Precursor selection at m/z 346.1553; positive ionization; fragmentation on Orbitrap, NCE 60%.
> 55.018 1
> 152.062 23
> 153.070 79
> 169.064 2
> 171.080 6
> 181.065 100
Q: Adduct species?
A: [M+H]+
Q: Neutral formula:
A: C21H19N3O2
Q: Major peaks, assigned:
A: 181.065 C13H9O+, 153.070 C12H9+, 152.062 C12H8+
Q: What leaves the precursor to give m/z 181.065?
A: C8H11N3O
Q: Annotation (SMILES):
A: O=C(c1ccc(-c2ccccc2)cc1)N1CC(c2nc(C3CC3)no2)C1
